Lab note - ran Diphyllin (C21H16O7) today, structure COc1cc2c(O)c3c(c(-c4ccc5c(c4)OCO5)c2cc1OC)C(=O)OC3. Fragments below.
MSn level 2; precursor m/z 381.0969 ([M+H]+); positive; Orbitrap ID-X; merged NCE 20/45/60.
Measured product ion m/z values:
strong (>30%): 381.096 [C21H17O7+]
medium (5-30%): 234.067 249.091 [C17H13O2+] 262.062 [C17H10O3+] 263.070 [C17H11O3+] 277.086 [C18H13O3+] 279.102 [C18H15O3+] 305.081 [C19H13O4+] 333.076 [C20H13O5+] 337.107 [C20H17O5+] 351.086 [C20H15O6+] 363.086 [C21H15O6+]
weak (<5%): 233.060 291.065 [C18H11O4+] 307.097 [C19H15O4+] 335.091 [C20H15O5+]
